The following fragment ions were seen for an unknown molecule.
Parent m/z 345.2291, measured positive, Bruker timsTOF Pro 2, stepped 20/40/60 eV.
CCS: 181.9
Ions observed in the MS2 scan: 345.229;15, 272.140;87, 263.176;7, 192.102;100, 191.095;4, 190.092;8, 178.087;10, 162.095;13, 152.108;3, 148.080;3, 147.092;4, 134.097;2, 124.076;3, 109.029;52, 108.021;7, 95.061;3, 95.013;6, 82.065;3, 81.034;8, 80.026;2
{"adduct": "[M+H]+", "formula": "C19H28N4O2", "groups": "amide; tertiary amine; pyrrolidine; furan; pyrazole", "smiles": "CCN(CC)Cc1ccc(C(=O)N2CCCC2Cn2cc(C)cn2)o1"}
